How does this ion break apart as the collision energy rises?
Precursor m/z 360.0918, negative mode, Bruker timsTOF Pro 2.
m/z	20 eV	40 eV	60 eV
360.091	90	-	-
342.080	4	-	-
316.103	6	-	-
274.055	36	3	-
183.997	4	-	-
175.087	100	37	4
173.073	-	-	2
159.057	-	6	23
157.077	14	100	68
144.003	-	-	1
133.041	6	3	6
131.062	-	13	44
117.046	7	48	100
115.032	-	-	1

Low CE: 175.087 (C10H11N2O-) most intense. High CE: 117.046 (C7H5N2-) most intense.
ADDUCT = [M-H]-
FRAGMENTS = 274.055 C14H10ClFN3-, 175.087 C10H11N2O-, 159.057 C9H7N2O-, 157.077 C10H9N2-, 131.062 C8H7N2-, 117.046 C7H5N2-
FORMULA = C18H17ClFN3O2
SMILES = CC1(C)C(=O)Nc2ccccc2N1C(=O)CNc1ccc(F)c(Cl)c1
NAME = 4-{2-[(3-chloro-4-fluorophenyl)amino]acetyl}-3,3-dimethyl-1,2,3,4-tetrahydroquinoxalin-2-one
